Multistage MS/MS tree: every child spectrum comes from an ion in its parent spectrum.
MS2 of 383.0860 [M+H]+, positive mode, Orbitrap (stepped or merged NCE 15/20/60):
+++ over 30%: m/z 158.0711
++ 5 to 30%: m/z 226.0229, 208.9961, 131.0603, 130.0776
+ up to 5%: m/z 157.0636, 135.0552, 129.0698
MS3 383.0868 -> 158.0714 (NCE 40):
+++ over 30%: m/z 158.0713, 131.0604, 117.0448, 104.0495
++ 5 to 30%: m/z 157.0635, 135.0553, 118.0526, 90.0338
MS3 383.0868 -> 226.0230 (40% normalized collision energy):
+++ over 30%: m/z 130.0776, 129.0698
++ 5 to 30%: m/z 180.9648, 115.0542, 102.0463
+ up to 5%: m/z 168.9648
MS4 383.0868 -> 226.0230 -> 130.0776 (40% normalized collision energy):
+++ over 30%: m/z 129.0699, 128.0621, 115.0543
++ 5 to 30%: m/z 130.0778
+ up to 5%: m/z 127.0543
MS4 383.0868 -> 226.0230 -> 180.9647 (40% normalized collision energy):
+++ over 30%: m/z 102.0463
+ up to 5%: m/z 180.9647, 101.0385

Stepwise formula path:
C19H20BrN4+ -(C10H12BrN)-> C9H8N3+
C19H20BrN4+ -(C9H7N3)-> C10H13BrN+ -(BrH3N)-> C10H10+
C19H20BrN4+ -(C9H7N3)-> C10H13BrN+ -(C2H7N)-> C8H6Br+
- Based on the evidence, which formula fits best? C19H19BrN4
- SMILES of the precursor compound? Brc1cccc(C2(CNC(c3cccnc3)c3ncc[nH]3)CC2)c1
